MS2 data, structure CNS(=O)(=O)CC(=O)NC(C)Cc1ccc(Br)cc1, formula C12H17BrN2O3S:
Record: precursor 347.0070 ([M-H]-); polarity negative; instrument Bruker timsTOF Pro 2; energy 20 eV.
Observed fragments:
347.0072 19
151.0182 4
108.0123 100
92.9884 7
78.9850 6
CCS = 169.7
